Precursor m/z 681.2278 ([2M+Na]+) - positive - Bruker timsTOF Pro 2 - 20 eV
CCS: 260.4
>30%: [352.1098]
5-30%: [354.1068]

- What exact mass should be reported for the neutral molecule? 329.1198
- What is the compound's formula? C17H19N3O2S
- Precursor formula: C34H38N6NaO4S2+
